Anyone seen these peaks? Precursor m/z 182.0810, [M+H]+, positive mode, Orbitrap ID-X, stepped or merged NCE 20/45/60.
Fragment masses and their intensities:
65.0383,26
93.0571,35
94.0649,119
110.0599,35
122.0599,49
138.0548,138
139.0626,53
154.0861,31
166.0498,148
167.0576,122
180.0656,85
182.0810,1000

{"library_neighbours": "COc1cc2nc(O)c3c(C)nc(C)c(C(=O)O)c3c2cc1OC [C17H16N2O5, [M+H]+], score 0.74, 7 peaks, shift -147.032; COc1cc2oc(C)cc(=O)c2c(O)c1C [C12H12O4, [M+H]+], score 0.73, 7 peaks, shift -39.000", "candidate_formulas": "C7H13F2NS (+0.3 ppm), C9H11NO3 (-0.9 ppm), C4H12ClN5O (+3.8 ppm)", "formula": "C9H11NO3", "fragments": "167.0576 C8H9NO3+; 166.0498 C8H8NO3+; 138.0548 C7H8NO2+", "neutral_losses": "CH3 (a methyl radical) to 167.0576", "groups": "carboxylic acid, pyridine", "smiles": "CCc1cc(C(=O)O)cn(C)c1=O"}
